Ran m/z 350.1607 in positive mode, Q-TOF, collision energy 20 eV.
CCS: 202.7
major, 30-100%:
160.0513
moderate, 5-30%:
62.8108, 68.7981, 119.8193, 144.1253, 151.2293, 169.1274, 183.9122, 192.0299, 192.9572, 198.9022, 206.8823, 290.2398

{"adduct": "[M+H]+", "neutral_mass": "349.1539", "formula": "C19H19N5O2", "smiles": "Cn1cnc2cc(C(=O)N3CCN(C(=O)c4ccccc4)CC3)cnc21"}
